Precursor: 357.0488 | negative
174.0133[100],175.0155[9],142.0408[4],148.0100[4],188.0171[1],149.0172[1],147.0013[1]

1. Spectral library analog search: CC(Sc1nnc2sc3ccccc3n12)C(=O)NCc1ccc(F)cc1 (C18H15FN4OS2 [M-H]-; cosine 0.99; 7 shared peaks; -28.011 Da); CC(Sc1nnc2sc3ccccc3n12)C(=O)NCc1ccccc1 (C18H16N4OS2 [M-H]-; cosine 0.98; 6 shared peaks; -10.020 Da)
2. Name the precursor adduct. [M-H]-
3. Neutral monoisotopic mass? 358.0558
4. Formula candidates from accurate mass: C9H19F4N2O2PS2 (-0.3 ppm), C16H14N4O2S2 (+0.7 ppm), C11H15ClN8S2 (+3.1 ppm), C13H20Cl2O7 (-7.1 ppm), C12H12ClFN6O4 (-8.9 ppm); 154 CHNOPSFCl formulas within 10 ppm
5. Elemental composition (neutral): C16H14N4O2S2
6. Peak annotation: 174.0133 C8H4N3S-
7. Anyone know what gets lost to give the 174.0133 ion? C8H9NO2S
8. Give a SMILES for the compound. CC(Sc1nnc2sc3ccccc3n12)C(=O)NCc1ccco1
9. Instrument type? Bruker timsTOF Pro 2
10. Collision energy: 60 eV
11. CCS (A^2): 177.2
